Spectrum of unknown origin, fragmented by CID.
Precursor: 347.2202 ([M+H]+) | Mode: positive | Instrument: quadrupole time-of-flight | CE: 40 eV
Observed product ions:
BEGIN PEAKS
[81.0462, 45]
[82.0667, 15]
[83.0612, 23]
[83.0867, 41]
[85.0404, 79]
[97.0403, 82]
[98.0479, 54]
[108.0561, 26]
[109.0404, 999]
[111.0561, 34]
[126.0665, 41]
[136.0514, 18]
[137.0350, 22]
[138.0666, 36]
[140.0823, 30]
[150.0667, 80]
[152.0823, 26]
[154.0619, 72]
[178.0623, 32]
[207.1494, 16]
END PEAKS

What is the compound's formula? C17H26N6O2
Elucidated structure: Cc1nnc(Cn2nnc(C(=O)NCC3(CC(C)C)CCC3)c2C)o1
